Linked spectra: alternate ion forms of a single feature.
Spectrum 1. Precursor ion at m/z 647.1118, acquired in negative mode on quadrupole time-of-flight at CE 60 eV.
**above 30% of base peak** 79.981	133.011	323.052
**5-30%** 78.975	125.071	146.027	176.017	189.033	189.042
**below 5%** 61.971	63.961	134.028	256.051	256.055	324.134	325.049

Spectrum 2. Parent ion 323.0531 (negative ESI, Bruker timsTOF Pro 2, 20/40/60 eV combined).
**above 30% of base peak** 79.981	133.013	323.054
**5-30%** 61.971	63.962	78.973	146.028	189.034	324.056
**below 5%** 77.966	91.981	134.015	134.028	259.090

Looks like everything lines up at 324.0595 from 647.1118 as [2M-H]-, 324.0604 from 323.0531 as [M-H]- neutral.
Empirical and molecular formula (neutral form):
C14H16N2O3S2
Which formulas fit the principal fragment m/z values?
from the [2M-H]- precursor, 189.033 C6H9N2O3S-; 146.027 C5H8NO2S-; 133.011 C8H5S-; 79.981 H2NO2S-
Elucidated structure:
NS(=O)(=O)CC1CCN(C(=O)c2cc3ccccc3s2)C1
